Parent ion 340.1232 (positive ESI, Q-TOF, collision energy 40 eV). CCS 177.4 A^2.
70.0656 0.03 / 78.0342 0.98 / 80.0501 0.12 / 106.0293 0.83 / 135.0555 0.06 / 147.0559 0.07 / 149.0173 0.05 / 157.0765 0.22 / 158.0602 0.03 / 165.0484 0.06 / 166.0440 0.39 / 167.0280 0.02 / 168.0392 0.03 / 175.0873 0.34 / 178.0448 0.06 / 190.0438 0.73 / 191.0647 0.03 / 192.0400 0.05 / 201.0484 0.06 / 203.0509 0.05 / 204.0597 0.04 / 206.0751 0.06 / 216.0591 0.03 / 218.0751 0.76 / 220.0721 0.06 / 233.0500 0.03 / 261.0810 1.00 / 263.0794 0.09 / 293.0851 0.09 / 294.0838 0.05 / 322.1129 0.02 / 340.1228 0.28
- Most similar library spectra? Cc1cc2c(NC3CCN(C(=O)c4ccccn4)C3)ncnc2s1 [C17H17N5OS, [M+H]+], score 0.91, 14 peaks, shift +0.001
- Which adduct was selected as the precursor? [M+H]+
- Provide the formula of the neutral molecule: C17H17N5OS
- Label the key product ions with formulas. 261.0810 C12H13N4OS+, 106.0293 C6H4NO+, 78.0342 C5H4N+
- Can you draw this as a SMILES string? Cc1csc2ncnc(NC3CCN(C(=O)c4ccccn4)C3)c12
